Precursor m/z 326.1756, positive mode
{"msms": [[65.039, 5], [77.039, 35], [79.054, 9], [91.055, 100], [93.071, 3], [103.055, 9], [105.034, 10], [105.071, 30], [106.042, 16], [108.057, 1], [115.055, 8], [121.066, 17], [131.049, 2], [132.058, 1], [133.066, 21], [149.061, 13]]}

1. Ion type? [M+H]+
2. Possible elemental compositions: C20H23NO3 (+1.6 ppm), C11H28N5O2PS (-5.6 ppm), C13H28FN3OS2 (+7.8 ppm), C15H21F2N5O (-9.5 ppm); 30 CHNOPSFCl formulas within 10 ppm
3. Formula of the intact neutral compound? C20H23NO3
4. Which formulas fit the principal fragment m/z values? 149.061 C9H9O2+; 133.066 C9H9O+; 121.066 C8H9O+; 106.042 C7H6O+; 105.071 C8H9+; 105.034 C7H5O+; 91.055 C7H7+; 77.039 C6H5+
5. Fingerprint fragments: 105.034 = benzoyl; 91.055 = benzyl/tropylium; 77.039 = phenyl
6. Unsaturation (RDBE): 10
7. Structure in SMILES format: CCOc1cccc(C2CC2NC(=O)c2ccc(C)c(OC)c2)c1
8. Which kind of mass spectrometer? Bruker timsTOF Pro 2
9. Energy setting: 60 eV
10. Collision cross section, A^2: 179.5
